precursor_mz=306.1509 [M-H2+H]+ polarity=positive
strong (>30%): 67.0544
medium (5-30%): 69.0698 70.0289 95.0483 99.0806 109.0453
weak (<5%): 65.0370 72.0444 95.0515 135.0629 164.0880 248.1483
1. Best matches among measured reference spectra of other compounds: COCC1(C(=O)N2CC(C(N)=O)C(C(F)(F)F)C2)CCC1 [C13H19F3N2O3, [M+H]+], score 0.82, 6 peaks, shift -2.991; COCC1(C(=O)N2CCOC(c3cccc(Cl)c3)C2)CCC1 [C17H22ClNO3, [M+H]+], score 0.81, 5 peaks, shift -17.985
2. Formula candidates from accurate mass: C10H22FN7OS (+0.7 ppm), C17H22FNO3 (+2.9 ppm), C11H23FN5O2P (+6.3 ppm), C15H22ClN5 (+9.4 ppm); 21 CHNOPSFCl formulas within 10 ppm
3. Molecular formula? C17H22FNO3
4. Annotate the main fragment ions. 109.0453 C7H6F+; 99.0806 C6H11O+; 67.0544 C5H7+
5. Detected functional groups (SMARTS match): amide, methoxy, benzene ring, morpholine, aryl fluoride
6. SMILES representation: C1CCC1(COC)C(=O)N1CCOC(c2ccccc2F)C1
7. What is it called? 2-(2-fluorophenyl)-4-[1-(methoxymethyl)cyclobutanecarbonyl]morpholine
8. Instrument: Bruker timsTOF Pro 2
9. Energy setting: 40 eV
10. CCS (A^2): 166.1
